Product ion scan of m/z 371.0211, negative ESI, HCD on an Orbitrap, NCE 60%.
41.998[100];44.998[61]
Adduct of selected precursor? [M+HCOO]-. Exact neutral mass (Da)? 326.0225. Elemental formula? C14H12Cl2N2O3. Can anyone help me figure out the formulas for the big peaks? 41.998 CNO-. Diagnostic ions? 41.998 = cyanate. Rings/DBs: 9. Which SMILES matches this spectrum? O=C(NCCNC(=O)c1ccc(Cl)cc1Cl)c1ccco1. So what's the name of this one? N-(2-{[(2,4-dichlorophenyl)carbonyl]amino}ethyl)furan-2-carboxamide.
